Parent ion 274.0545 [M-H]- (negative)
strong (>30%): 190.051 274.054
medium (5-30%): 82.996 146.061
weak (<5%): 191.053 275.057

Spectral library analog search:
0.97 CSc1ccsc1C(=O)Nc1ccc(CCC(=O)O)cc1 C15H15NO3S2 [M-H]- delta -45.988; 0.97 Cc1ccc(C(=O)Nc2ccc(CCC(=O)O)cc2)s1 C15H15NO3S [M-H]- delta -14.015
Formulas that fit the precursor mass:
C14H13NO3S (+0.6 ppm), C7H19ClN3O2PS (-2.3 ppm), C8H14N5O2PS (+4.3 ppm); 36 CHNOPSFCl formulas within 10 ppm
What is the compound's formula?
C14H13NO3S
Which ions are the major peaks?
190.051 C10H8NO3-; 146.061 C9H8NO-; 82.996 C4H3S-
Proposed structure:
O=C(O)CCc1ccc(NC(=O)c2cccs2)cc1
Compound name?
3-[4-(thiophene-2-amido)phenyl]propanoic acid
Which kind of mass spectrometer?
Bruker timsTOF Pro 2
Collision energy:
20 eV
Collision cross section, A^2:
175.6
